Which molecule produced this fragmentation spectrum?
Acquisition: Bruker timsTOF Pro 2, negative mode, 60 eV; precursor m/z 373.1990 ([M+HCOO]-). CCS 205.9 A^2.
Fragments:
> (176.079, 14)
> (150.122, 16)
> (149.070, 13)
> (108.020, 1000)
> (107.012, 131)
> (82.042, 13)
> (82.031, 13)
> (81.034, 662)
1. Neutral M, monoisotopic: 328.2012
2. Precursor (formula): C18H25N6O3-
3. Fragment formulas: 108.020 C4H2N3O-
4. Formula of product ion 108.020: C4H2N3O-
5. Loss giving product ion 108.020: C14H23N3O2
6. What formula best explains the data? C17H24N6O
7. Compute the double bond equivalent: 9
8. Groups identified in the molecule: urea, pyrazole
9. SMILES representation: n1(C(C)C2CC2)cc(NC(=O)Nc2cnn(C3CCCC3)c2)cn1
